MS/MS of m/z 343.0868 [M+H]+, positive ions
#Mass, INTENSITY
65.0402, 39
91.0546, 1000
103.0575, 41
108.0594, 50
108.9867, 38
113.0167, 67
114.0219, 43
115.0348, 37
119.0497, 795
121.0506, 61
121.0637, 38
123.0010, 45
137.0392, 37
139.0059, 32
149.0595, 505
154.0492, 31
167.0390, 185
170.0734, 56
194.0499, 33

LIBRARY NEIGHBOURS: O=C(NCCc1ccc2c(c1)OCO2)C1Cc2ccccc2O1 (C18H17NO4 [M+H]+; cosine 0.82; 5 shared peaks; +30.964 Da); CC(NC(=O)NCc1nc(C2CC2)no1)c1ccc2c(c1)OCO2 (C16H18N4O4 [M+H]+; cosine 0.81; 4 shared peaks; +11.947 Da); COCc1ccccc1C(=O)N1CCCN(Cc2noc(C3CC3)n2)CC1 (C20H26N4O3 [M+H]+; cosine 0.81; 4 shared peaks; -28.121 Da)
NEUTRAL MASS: 342.0787
FORMULA: C16H14N4O3S
DIAGNOSTIC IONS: 91.0546 = benzyl/tropylium
SMILES: CC(C(=O)Nc1nc2n(c1C#N)CCS2)c1ccc2c(c1)OCO2
INSTRUMENT: Bruker timsTOF Pro 2
COLLISION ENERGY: 60 eV
CCS: 258.4
